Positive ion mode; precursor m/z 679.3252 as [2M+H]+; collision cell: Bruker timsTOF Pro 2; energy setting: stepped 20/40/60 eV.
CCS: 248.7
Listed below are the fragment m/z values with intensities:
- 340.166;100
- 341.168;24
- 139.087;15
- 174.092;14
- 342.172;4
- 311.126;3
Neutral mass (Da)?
339.1583
Q: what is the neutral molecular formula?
C19H21N3O3
Predicted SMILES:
CCOc1cccc2[nH]cc(CC(=O)NCc3ccncc3OC)c12
